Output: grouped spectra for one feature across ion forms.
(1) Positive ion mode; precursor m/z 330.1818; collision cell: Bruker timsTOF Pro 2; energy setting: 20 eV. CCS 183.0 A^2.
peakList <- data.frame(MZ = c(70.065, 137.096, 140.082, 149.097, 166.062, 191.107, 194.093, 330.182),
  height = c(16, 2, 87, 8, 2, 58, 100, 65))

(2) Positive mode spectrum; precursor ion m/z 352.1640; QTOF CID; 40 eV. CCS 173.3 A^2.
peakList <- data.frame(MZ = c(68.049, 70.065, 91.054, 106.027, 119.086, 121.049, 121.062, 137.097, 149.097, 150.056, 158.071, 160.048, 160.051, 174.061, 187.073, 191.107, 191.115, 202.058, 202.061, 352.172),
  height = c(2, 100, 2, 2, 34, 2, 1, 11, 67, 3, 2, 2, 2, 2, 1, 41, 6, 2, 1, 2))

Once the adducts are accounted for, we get 329.1745 from 330.1818 as [M+H]+; 329.1748 from 352.1640 as [M+Na]+.
- What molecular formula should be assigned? C18H23N3O3
- What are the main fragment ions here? from the [M+H]+ precursor, 194.093 C9H12N3O2+; 191.107 C12H15O2+; 149.097 C10H13O+; 140.082 C6H10N3O+; 70.065 C4H8N+
- 2D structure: Cc1cc(C)c(C)c(OCCC(=O)N2CCCC2c2ncon2)c1
